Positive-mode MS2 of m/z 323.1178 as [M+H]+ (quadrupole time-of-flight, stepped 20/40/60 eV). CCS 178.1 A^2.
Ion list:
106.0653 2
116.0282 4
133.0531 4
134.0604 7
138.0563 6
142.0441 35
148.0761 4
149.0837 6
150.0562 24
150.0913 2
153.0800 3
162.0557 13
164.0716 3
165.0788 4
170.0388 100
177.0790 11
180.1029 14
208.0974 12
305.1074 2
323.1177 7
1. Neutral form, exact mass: 322.1100
2. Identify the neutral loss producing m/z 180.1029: C4H5N3OS
3. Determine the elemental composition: C14H18N4O3S
4. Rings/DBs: 8
5. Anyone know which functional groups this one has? amide, methoxy, thioether, benzene ring
6. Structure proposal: COc1ccc(OC)c(NC(=O)C(C)Sc2nncn2C)c1
